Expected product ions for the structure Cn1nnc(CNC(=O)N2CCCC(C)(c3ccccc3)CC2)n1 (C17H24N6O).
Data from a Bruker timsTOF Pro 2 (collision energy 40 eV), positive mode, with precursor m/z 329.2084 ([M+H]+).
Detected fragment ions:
{91.055,57 (C7H7+) | 105.034,15 | 105.070,100 (C8H9+) | 117.070,29 (C9H9+) | 131.086,42 (C10H11+) | 145.102,19 (C11H13+) | 174.128,14 (C12H16N+) | 216.139,30 (C14H18NO+)}
